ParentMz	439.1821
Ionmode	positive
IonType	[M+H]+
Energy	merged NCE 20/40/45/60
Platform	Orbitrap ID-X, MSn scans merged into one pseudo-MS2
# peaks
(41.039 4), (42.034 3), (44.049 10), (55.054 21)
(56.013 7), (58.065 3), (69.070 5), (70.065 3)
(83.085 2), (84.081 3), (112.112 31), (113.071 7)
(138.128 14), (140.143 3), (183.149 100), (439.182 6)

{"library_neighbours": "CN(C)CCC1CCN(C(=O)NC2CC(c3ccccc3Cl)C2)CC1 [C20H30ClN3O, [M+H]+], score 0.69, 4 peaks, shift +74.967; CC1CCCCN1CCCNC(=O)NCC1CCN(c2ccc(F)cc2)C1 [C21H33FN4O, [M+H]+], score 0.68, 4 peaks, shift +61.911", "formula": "C20H27FN4O4S", "fragments": "183.149 C10H19N2O+, 138.128 C9H16N+, 112.112 C7H14N+, 55.054 C4H7+, 44.049 C2H6N+", "smiles": "CC1CCCN(CCCNC(=O)c2nc(CCS(=O)(=O)c3ccc(F)cc3)no2)C1", "name": "3-[2-(4-FLUOROBENZENESULFONYL)ETHYL]-N-[3-(3-METHYLPIPERIDIN-1-YL)PROPYL]-1,2,4-OXADIAZOLE-5-CARBOXAMIDE"}
